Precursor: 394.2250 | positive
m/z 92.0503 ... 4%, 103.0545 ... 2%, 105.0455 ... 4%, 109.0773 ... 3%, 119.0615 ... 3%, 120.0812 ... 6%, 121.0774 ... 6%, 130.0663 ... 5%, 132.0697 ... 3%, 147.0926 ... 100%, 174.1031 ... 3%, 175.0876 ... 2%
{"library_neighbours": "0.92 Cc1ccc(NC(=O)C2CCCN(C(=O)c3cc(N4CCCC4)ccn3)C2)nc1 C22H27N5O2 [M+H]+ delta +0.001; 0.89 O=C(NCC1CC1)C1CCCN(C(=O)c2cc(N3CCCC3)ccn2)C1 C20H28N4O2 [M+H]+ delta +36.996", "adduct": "[M+H]+", "formula": "C22H27N5O2", "fragments": "147.0926 C9H11N2+; 130.0663 C9H8N+; 121.0774 C7H9N2+; 105.0455 C6H5N2+; 92.0503 C6H6N+", "smiles": "Cc1cccc(NC(=O)C2CCCN(C(=O)c3cc(N4CCCC4)ccn3)C2)n1", "instrument": "Bruker timsTOF Pro 2", "collision_energy": "60 eV", "ccs": "205.1"}
